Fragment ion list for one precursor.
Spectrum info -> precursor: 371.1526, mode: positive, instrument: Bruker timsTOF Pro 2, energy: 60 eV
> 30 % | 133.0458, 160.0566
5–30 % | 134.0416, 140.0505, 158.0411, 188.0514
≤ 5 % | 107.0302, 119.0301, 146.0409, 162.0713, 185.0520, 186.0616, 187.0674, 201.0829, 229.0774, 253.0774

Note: [M+H]+ assumed; M = 371.1526 - 1.0073 = 370.1453 Da.
Elemental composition C19H19FN4O3 (+3.3 ppm, RDBE 12), picked from 88 formulas within 10 ppm.
Assigned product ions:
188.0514 C11H7FNO+, loss of C8H13N3O2
160.0566 C10H7FN+, loss of C9H13N3O3
158.0411 C10H5FN+, loss of C9H15N3O3
Fragments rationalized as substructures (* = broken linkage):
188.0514 *C(=O)c1cc2ccc(F)cc2nc1C
160.0566 *c1cc2ccc(F)cc2nc1C
158.0411 *c1cc2ccc(F)cc2nc1C
So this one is 7-fluoro-3-[(2R,4S)-4-methoxy-2-(5-methyl-1,3,4-oxadiazol-2-yl)pyrrolidine-1-carbonyl]-2-methylquinoline, C19H19FN4O3, with SMILES COC1CC(c2nnc(C)o2)N(C(=O)c2cc3ccc(F)cc3nc2C)C1.
